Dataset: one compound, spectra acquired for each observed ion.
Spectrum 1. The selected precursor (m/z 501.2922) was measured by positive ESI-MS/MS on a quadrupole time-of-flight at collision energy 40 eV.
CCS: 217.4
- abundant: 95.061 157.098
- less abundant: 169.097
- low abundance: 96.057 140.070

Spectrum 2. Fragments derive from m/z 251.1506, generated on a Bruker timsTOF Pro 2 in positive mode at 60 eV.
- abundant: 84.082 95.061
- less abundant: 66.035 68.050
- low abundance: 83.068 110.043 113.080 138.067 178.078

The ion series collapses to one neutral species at 250.1425 from 501.2922 as [2M+H]+, 250.1433 from 251.1506 as [M+H]+.
{"formula": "C12H18N4O2", "fragments": "from the [2M+H]+ precursor, 169.097 C8H13N2O2+; 157.098 C7H13N2O2+; 140.070 C7H10NO2+; 96.057 C4H6N3+; 95.061 C5H7N2+", "smiles": "C1CCC(C)(C(=O)NCc2c[nH]nc2C)C(=O)N1"}
